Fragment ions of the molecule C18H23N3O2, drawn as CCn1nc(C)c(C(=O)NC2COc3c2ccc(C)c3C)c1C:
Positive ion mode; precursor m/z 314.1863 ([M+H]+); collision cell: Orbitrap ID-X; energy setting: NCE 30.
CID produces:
+++ (above 30% of base peak): 125.107 [C7H13N2+], 168.113 [C8H14N3O+]
++ (5-30%): 147.080 [C10H11O+], 151.087 [C8H11N2O+]
+ (below 5%): 97.076 [C5H9N2+], 314.187 [C18H24N3O2+]
